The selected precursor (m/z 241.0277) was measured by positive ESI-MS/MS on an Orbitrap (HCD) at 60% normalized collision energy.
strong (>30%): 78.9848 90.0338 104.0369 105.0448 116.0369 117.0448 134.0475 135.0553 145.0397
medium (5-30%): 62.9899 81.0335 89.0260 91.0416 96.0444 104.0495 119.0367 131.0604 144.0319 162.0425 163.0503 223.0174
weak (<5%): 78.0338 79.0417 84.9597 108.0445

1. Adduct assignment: [M+H]+
2. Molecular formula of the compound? C9H8N2O4S
3. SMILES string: CS(=O)(=O)c1nc(C(=O)O)c2ccccn12
